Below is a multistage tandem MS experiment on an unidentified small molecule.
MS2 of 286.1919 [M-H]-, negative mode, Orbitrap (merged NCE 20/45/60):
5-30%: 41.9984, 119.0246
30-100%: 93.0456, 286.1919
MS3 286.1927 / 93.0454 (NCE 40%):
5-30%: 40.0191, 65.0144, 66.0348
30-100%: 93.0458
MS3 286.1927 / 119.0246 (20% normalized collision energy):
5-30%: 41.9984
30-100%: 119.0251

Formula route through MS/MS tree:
C17H24N3O-, minus C12H19NO gives C5H5N2-
C17H24N3O-, minus C11H21N gives C6H3N2O-
1. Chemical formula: C17H25N3O
2. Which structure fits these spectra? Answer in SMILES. c1cc(NC(=O)N2CCCC2CC2CCCCC2)ccn1
